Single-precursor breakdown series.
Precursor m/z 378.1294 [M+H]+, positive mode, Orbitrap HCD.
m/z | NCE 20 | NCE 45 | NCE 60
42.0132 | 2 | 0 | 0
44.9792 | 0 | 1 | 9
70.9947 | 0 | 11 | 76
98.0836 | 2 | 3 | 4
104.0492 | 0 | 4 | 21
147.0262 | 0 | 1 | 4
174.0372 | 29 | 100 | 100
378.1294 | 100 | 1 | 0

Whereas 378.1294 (C18H24N3O2S2+) is the most intense fragment under gentle conditions, 174.0372 (C10H8NS+) prevails under harsh ones.
1. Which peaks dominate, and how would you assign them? 174.0372 C10H8NS+; 70.9947 C3H3S+
2. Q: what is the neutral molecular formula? C18H23N3O2S2
3. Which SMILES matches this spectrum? O=S(=O)(C1CC1)N1CCCN(Cc2csc(-c3ccccc3)n2)CC1
4. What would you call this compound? 1-(cyclopropanesulfonyl)-4-[(2-phenyl-1,3-thiazol-4-yl)methyl]-1,4-diazepane
